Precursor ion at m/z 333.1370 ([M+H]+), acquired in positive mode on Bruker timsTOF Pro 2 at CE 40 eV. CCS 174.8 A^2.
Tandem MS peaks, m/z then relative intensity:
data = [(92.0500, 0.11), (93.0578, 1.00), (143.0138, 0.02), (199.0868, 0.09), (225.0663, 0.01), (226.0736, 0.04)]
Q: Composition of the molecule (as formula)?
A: C18H21ClN2O2
Q: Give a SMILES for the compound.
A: CC(C)(C)CC(=O)Nc1ccc(OCc2cccnc2)c(Cl)c1
